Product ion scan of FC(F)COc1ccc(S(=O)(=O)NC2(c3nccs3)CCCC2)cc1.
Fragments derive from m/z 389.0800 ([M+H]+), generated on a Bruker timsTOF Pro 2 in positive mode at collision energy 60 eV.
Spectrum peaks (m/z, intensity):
67.0551,8.1
86.0065,90.4
98.0067,13.6
123.0142,8.2
124.0222,19.7
137.0296,9.8
150.0375,10.3
152.0534,100.0
